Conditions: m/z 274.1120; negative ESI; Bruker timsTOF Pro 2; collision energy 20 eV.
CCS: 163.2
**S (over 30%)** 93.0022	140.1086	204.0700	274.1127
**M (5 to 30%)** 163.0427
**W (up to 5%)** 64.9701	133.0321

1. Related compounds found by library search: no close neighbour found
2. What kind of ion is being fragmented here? [M-H]-
3. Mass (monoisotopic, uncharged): 275.1191
4. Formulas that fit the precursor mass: C10H15F2N5O2 (-0.4 ppm), C12H21NO4S (+0.5 ppm), C13H22FNS2 (+5.5 ppm), C10H18FN5OS (-8.5 ppm), C10H20F3NO2S (+9.4 ppm); 18 CHNOPSFCl formulas within 10 ppm
5. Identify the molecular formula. C12H21NO4S
6. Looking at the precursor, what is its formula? C12H20NO4S-
7. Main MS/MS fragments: 204.0700 C8H14NO3S-; 163.0427 C6H11O3S-; 140.1086 C8H14NO-; 93.0022 C2H5O2S-
8. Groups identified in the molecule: amide; sulfone
9. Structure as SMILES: CC(C(=O)NC1CCCC1)S(=O)(=O)C1CCOC1
